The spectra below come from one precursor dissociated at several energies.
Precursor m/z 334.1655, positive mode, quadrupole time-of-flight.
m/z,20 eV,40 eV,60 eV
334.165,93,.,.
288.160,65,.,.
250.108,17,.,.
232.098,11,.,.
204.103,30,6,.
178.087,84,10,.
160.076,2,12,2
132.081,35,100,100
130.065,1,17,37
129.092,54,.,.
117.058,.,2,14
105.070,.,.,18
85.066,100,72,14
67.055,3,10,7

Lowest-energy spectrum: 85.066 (C5H9O+) on top. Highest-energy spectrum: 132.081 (C9H10N+) on top.
Which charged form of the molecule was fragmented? [M+H]+
MolecularFormula: C18H23NO5
SMILES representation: CC(OCC1CCCO1)C(=O)N1CCc2ccccc2C1C(=O)O
